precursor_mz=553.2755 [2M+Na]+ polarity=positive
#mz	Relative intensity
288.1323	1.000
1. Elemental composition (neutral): C13H19N3O3
2. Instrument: Bruker timsTOF Pro 2
3. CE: 40 eV
4. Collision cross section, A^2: 229.6
